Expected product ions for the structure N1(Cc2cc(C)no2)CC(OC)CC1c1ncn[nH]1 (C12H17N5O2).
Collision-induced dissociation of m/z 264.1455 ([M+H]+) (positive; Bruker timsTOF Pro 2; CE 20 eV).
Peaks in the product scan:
264.1461 <320> <C12H18N5O2+>
232.1202 <74> <C11H14N5O+>
195.1136 <999> <C10H15N2O2+>
181.1094 <303> <C8H13N4O+>
169.1001 <41>
163.0876 <129> <C9H11N2O+>
149.0832 <28> <C7H9N4+>
96.0464 <43> <C5H6NO+>
